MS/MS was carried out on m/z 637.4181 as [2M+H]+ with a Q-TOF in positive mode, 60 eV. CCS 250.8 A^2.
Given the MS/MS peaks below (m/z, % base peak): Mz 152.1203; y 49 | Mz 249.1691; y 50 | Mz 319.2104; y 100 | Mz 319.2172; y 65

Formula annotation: C17H26N4O2. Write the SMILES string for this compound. CCCC(=O)N1CCCC1C(=O)N1CCCC(c2ncc[nH]2)C1.
